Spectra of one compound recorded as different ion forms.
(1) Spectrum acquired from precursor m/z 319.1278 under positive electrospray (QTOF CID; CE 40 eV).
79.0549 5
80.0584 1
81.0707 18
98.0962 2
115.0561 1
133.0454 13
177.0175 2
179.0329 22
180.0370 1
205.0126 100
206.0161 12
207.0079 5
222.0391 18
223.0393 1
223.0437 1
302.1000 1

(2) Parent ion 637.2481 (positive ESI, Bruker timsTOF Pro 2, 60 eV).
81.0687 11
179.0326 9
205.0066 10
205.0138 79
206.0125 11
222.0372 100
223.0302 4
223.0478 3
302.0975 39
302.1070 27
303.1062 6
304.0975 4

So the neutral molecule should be 318.1205 from 319.1278 as [M+H]+, 318.1204 from 637.2481 as [2M+H]+.
Formula: C17H19FN2OS
Fragments: from the [2M+H]+ precursor, 222.0372 C14H8NS+, 179.0326 C10H8FS+, 81.0687 C6H9+
Smiles: NC1CCC(NC(=O)c2cc(-c3ccc(F)cc3)cs2)CC1
Name: N-(4-aminocyclohexyl)-4-(4-fluorophenyl)thiophene-2-carboxamide
